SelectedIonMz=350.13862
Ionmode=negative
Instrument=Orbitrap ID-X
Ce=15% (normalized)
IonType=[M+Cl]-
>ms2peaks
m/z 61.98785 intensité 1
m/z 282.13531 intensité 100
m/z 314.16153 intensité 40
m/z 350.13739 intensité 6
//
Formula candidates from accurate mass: C16H29NOS2 (+0.5 ppm), C16H21N5O2 (-1.0 ppm), C13H25ClF3N3 (+1.0 ppm), C8H23ClFN9O (-1.9 ppm), C11H24F3N5S (-3.9 ppm); 12 CHNOPSFCl formulas within 5 ppm
Formula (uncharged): C16H21N5O2
Annotated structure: C(NC(=O)C1CCCC(=O)N1)(c1nnc2ccccn12)C(C)C
